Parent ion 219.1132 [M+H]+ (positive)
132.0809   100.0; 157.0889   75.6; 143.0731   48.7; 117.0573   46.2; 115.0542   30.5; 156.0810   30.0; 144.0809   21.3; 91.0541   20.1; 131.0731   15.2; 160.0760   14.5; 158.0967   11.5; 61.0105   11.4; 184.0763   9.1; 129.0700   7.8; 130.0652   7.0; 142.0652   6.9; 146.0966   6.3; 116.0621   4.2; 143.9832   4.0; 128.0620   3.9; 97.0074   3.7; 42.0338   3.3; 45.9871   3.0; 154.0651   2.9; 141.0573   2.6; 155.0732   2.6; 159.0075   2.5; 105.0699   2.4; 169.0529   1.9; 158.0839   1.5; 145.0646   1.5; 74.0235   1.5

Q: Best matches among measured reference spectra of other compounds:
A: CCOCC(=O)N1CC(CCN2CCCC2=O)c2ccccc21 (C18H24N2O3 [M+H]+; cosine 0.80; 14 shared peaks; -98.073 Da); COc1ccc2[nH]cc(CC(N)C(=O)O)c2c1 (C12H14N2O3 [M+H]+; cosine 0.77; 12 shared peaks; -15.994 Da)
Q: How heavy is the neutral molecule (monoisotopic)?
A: 218.1055
Q: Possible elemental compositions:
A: C12H14N2O2 (+1.8 ppm), C9H15FN2O3 (-3.4 ppm)
Q: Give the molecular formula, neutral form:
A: C12H14N2O2
Q: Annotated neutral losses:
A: C2H5NO2 (glycine) to 144.0809
Q: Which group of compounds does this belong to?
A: Indolyl carboxylic acids and derivatives
Q: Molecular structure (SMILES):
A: Cn1cc(CC(N)C(=O)O)c2ccccc21
Q: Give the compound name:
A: 1-Methyl-L-tryptophan
Q: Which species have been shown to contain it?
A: Aspergillus fumigatus
Q: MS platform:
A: Orbitrap ID-X
Q: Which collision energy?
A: NCE 60%
